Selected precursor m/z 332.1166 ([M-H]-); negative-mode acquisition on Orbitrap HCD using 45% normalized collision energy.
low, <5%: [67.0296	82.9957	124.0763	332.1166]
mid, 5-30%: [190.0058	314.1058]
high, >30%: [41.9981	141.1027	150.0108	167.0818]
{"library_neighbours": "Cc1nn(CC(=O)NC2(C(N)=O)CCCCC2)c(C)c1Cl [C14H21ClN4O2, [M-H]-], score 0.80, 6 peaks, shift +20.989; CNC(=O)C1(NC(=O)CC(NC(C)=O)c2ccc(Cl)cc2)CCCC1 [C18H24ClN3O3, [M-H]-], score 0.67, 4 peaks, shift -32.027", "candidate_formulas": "C12H21Cl2N7 (+1.0 ppm), C17H20ClN3O2 (-1.6 ppm), C8H22ClFN7O2P (-1.9 ppm), C12H17F2N5O4 (-3.0 ppm); 27 CHNOPSFCl formulas within 5 ppm", "formula": "C17H20ClN3O2", "smiles": "NC(=O)C1(NC(=O)Cn2ccc3ccc(Cl)cc32)CCCCC1"}
